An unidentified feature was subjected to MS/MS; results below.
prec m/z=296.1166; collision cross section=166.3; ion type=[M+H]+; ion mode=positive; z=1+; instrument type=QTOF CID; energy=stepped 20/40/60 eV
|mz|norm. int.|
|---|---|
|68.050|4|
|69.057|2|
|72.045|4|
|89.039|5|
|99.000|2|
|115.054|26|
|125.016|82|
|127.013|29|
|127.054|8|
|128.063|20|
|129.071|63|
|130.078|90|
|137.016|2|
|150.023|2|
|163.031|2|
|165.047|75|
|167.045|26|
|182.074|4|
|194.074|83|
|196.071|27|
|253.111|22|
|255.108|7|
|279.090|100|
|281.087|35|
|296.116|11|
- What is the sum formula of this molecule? C14H18ClN3O2
- Proposed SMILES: NC(=O)NC(=O)CCN1CCCC1c1ccc(Cl)cc1
- Library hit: {3-[2-(4-chlorophenyl)pyrrolidin-1-yl]propanoyl}urea
